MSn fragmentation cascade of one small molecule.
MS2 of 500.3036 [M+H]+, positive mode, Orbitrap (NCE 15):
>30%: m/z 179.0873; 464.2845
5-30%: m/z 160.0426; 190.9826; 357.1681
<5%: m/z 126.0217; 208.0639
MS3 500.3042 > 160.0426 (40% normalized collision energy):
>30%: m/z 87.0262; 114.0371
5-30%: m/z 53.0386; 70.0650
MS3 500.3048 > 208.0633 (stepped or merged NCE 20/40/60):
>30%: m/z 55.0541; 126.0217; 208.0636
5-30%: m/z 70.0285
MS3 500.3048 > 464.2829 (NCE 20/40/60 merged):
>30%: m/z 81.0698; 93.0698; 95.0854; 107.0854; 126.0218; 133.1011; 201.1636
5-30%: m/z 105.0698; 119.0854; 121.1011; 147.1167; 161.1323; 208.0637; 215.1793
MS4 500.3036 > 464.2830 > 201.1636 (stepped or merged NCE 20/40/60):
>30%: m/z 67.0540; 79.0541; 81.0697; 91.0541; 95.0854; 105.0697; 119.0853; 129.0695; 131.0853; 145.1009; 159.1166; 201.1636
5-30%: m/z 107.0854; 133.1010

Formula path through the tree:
C26H46NO6S+ -(C20H36O4)-> C6H10NO2S+
C26H46NO6S+ -(C19H32O2)-> C7H14NO4S+
C26H46NO6S+ -(H4O2)-> C26H42NO4S+ -(C11H21NO4S)-> C15H21+
Formula: C26H45NO6S
Smiles: CC(CCC(=O)NCCS(=O)(=O)O)C1CCC2C3C(O)CC4CC(O)CCC4(C)C3CCC12C
